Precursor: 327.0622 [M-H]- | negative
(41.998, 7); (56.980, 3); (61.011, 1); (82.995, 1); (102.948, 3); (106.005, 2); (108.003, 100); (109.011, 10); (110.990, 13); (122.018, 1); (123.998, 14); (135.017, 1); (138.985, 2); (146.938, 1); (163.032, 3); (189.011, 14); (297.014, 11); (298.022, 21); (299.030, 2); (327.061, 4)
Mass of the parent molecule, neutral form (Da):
328.0704
Determine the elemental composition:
C17H16N2OS2
Precursor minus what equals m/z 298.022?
C2H5
What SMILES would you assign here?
CCSc1cccc(C(=O)Nc2ccc3nc(C)sc3c2)c1
MS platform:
Orbitrap ID-X
Energy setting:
NCE 45
